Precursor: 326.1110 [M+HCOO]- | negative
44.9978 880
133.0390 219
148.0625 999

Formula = C11H15N5O4
Precursor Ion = C12H16N5O6-
Fragments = 148.0625 C6H6N5-, 133.0390 C5H3N5-
Class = Purine nucleosides
Groups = alcohol; imidazole; pyrimidine
Name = N6-Methyladenosine
Smiles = CNc1ncnc2c1ncn2C1OC(CO)C(O)C1O
Instrument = Orbitrap ID-X
Collision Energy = 60% (normalized)
